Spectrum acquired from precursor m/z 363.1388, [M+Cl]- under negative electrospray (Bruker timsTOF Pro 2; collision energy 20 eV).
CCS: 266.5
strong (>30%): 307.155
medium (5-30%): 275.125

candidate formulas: C18H21FN4O (-1.6 ppm), C11H18F2N10 (+3.1 ppm), C8H25ClN10S (+6.4 ppm), C19H30Cl2 (-9.3 ppm); 39 CHNOPSFCl formulas within 10 ppm
formula: C18H21FN4O
fragments: 307.155 C18H19N4O-
smiles: Cc1nc(C2CC(OC)CN2Cc2cccc(C#N)c2F)[nH]c1C
